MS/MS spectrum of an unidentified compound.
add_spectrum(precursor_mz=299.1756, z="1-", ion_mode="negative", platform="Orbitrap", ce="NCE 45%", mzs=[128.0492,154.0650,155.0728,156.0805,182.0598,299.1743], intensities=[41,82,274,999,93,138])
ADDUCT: [M-H]-
FORMULA: C18H24N2O2
SMILES: CC(C)OCCCN1C(=O)CCC1c1c[nH]c2ccccc12
